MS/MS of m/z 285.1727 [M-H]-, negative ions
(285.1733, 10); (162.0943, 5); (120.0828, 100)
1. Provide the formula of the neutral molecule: C16H22N4O
2. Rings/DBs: 8
3. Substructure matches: amide; benzene ring; pyrazole
4. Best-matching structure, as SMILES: CCc1ccccc1NC(=O)CC(C)Nc1cnn(C)c1
5. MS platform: Bruker timsTOF Pro 2
6. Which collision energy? 20 eV
7. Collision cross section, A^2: 173.8
